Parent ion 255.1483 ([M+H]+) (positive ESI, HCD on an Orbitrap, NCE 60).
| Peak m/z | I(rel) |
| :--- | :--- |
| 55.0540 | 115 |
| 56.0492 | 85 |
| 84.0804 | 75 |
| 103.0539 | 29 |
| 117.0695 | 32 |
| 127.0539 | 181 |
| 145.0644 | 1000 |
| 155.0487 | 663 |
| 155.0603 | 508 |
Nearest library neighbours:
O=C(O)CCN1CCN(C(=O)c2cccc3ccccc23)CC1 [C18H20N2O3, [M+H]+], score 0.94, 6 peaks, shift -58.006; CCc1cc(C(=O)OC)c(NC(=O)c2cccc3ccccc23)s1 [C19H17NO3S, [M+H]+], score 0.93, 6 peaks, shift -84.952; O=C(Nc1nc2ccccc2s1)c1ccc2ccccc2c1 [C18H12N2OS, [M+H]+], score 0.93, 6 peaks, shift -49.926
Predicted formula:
C16H18N2O
Which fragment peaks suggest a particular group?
84.0804 = tetrahydropyridinium (piperidine type)
Top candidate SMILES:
O=C(NC1CCNCC1)c1ccc2ccccc2c1
